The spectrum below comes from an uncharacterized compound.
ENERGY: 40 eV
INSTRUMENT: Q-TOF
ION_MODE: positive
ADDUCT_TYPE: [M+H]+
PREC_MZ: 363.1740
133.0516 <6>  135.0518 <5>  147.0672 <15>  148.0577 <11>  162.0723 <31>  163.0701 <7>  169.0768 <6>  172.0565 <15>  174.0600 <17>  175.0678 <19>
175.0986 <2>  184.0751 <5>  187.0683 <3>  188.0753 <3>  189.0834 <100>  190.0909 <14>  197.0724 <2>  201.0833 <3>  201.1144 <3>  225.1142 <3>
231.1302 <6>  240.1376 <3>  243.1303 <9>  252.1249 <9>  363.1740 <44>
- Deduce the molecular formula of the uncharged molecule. C20H19FN6
- Canonical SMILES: CC1(C)Cc2c(cnn2-c2ccc(F)cc2)CN(c2ccnc(C#N)n2)C1
- Record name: 4-[1-(4-fluorophenyl)-7,7-dimethyl-1H,4H,5H,6H,7H,8H-pyrazolo[4,3-c]azepin-5-yl]pyrimidine-2-carbonitrile
